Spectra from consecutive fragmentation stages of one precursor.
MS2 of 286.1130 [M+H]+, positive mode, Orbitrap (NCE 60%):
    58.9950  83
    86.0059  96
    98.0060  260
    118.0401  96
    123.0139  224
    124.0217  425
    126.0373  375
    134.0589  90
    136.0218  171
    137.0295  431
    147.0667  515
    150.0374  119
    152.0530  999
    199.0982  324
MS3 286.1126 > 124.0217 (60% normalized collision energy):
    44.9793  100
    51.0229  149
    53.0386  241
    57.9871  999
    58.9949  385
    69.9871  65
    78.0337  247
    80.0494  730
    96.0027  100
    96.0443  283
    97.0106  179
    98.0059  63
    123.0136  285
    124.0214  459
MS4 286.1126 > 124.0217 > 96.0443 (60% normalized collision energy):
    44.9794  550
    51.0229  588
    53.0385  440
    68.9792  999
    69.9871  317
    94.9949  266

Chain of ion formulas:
C14H16N5S+ -(C8H10N4)-> C6H6NS+
1. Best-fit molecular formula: C14H15N5S
2. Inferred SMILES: c1csc(C2CCN(c3ncnc4[nH]ccc34)CC2)n1
